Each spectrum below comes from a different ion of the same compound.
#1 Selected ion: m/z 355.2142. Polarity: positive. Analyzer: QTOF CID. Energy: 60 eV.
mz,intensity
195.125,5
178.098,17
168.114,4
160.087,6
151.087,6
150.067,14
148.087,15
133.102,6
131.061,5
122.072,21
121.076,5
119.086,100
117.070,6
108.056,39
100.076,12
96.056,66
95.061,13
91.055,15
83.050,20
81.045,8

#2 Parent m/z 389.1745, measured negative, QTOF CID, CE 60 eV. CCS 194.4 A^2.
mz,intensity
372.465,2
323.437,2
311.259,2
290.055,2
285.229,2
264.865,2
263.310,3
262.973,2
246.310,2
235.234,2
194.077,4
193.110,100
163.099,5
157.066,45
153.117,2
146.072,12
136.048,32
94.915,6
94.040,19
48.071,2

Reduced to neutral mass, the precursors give 354.2069 from 355.2142 as [M+H]+, 354.2051 from 389.1745 as [M+Cl]-.
1. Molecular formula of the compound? C20H26N4O2
2. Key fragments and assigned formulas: from the [M+Cl]- precursor, 193.110 C9H13N4O-; 163.099 C8H11N4-; 157.066 C11H9O-; 146.072 C8H8N3-; 94.040 C4H4N3-
3. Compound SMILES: Cc1ccc(CCC(=O)NC2CCOCC2Nc2ccncn2)c(C)c1
